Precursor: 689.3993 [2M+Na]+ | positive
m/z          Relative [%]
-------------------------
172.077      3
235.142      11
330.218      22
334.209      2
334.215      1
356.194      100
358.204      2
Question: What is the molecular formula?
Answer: C18H27N3O3
Question: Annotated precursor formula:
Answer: C36H54N6NaO6+
Question: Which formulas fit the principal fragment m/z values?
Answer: 356.194 C18H27N3NaO3+; 235.142 C11H20N2NaO2+
Question: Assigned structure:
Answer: c1(C)cc(C)c(C(=O)N2CCC(CC3OCCC3C(N)=O)CC2)[nH]1
Question: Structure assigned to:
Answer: (2R,3R)-2-{[1-(3,5-dimethyl-1H-pyrrole-2-carbonyl)piperidin-4-yl]methyl}oxolane-3-carboxamide
Question: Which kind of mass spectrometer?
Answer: Bruker timsTOF Pro 2
Question: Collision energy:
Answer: 20/40/60 eV combined
Question: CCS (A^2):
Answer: 253.7
